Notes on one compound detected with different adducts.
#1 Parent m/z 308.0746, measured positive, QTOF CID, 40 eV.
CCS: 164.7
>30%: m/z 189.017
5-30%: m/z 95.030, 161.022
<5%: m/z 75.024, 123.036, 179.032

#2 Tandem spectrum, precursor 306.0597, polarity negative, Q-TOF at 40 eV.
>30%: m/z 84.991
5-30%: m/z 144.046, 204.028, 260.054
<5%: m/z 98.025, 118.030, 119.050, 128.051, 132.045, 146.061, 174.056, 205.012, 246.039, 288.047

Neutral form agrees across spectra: 307.0673 from 308.0746 as [M+H]+, 307.0670 from 306.0597 as [M-H]-.
{"formula": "C12H12F3NO5", "fragments": "from the [M-H]- precursor, 260.054 C11H9F3NO3-, 204.028 C8H5F3NO2-, 144.046 C9H6NO-, 98.025 C4H4NO2-, 84.991 CF3O-", "smiles": "CC(O)(CNC(=O)c1cccc(OC(F)(F)F)c1)C(=O)O", "name": "2-hydroxy-2-methyl-3-{[3-(trifluoromethoxy)phenyl]formamido}propanoic acid"}
